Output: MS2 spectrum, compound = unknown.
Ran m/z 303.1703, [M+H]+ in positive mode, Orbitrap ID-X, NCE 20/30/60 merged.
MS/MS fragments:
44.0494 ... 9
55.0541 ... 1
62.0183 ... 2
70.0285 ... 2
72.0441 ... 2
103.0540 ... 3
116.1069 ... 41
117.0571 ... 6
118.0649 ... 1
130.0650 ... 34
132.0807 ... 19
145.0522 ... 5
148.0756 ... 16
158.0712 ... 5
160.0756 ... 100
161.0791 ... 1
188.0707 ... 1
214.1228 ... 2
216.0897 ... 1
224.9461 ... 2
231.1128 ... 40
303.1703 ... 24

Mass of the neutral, [M+H]+ basis: 303.1703 - 1.0073 = 302.1630 Da
For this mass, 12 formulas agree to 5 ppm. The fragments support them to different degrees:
C17H22N2O3 -0.1 ppm, 97%
C8H24FN6O3P -0.4 ppm, 91%
C11H23N6O2P +3.4 ppm, 51%
The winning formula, C17H22N2O3, shows a -0.1 ppm deviation and RDBE 8.
Can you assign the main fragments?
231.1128 C13H15N2O2+, loss of C4H8O
160.0756 C10H10NO+, loss of C7H13NO2
132.0807 C9H10N+, loss of C8H13NO3
130.0650 C9H8N+, loss of C8H15NO3; indolylmethyl (quinolinium)
116.1069 C6H14NO+, loss of C11H9NO2
Substructures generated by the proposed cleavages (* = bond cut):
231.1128 *CCN(*)C(=O)Cc1c[nH]c2cccc(OC)c12
160.0756 *Cc1c[nH]c2cccc(OC)c12
132.0807 *Cc1c[nH]c2cccc(*)c12
130.0650 *Cc1c[nH]c2cccc(*)c12
The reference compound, COc1cccc2[nH]cc(CC(=O)N3CCOCC3(C)C)c12, has the formula C17H22N2O3.
